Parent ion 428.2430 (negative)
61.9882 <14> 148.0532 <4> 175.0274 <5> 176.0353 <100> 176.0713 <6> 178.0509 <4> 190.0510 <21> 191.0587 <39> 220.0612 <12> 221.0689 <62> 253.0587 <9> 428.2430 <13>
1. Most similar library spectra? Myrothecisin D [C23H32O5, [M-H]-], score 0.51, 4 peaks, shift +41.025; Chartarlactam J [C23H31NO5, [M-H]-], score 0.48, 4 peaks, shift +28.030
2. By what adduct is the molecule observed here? [M-H]-
3. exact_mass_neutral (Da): 429.2515
4. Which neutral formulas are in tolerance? C18H32FN7O4 (+0.7 ppm), C15H37Cl2N9O (+1.1 ppm), C25H35NO5 (-2.9 ppm), C16H37F2N7S2 (-4.0 ppm); 33 CHNOPSFCl formulas within 5 ppm
5. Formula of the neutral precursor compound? C25H35NO5
6. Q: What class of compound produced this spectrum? Organoheterocyclic compounds > Isoindoles and derivatives > Isoindolines
7. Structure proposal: CC1CCC2C(C)(C)C(O)CCC2(C)C12Cc1c(O)cc3c(c1O2)CN(CCO)C3=O
8. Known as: Stachybotramide
9. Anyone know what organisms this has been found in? Stachybotrys cylindrospora, Stachybotrys chartarum
10. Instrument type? Orbitrap ID-X
11. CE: NCE 60%
